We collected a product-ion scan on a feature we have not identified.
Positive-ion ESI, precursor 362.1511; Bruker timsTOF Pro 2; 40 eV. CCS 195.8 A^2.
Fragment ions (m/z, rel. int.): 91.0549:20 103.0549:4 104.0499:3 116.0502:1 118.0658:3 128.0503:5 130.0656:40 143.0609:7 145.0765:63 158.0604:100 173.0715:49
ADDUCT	[M+H]+
FORMULA	C21H19N3O3
SMILES	COCCN(C(=O)c1cc(-c2ccc(C)cc2)no1)c1ccc(C#N)cc1
NAME	N-(4-cyanophenyl)-N-(2-methoxyethyl)-3-(4-methylphenyl)-1,2-oxazole-5-carboxamide
